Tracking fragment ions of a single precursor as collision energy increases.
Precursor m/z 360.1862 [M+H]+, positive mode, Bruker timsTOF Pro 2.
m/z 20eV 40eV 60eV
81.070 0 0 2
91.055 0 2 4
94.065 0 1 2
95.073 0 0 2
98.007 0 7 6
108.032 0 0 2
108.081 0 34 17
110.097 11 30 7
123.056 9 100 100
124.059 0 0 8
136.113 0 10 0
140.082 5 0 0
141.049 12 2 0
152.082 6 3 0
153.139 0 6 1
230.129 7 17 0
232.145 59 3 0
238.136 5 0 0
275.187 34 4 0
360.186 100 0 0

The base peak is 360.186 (C18H26N5OS+) when the collision energy is low and 123.056 (C6H7N2O+) when it is high.
Determine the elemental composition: C18H25N5OS
Elucidated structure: CCc1cc(C(=O)N2CCC3(CC2)CC3N(C)Cc2nccs2)[nH]n1
